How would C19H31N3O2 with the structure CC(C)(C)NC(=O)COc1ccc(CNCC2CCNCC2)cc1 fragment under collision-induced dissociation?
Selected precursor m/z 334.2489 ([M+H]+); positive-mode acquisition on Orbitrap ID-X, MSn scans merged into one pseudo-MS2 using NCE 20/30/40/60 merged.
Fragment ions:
{"data": {"220.133": [100, "C13H18NO2+"],"58.029": [45, "C2H4NO+"],"114.091": [35, "C6H12NO+"],"334.249": [29, "C19H32N3O2+"],"69.070": [15, "C5H9+"],"98.096": [10, "C6H12N+"],"72.080": [9, "C4H10N+"],"71.085": [6, "C5H11+"],"57.070": [5, "C4H9+"],"97.065": [5, "C6H9O+"]}}
